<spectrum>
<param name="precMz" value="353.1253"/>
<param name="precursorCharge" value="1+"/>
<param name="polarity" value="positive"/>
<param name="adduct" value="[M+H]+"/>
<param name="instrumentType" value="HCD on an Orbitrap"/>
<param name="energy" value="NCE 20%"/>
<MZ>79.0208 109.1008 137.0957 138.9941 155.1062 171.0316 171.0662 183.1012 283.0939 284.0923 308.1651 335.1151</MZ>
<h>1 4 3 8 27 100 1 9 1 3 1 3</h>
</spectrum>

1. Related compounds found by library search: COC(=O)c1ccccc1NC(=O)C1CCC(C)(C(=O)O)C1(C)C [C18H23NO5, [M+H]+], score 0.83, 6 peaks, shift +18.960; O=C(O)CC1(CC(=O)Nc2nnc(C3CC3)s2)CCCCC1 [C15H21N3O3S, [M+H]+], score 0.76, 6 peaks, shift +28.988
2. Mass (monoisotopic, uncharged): 352.1190
3. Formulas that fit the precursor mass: C11H13F5N8 (-0.9 ppm), C21H15F3N2 (-2.0 ppm), C17H21ClN2O4 (-2.7 ppm); 44 CHNOPSFCl formulas within 5 ppm
4. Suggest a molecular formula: C17H21ClN2O4
5. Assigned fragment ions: 183.1012 C10H15O3+; 171.0316 C7H8ClN2O+; 155.1062 C9H15O2+; 138.9941 C7H4ClO+; 109.1008 C8H13+
6. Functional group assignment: carboxylic acid, amide, benzene ring, aryl chloride
7. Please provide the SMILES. CC1(C(=O)O)CCC(C(=O)NNC(=O)c2ccccc2Cl)C1(C)C
8. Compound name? 3-{[2-(2-chlorobenzoyl)hydrazino]carbonyl}-1,2,2-trimethylcyclopentanecarboxylic acid
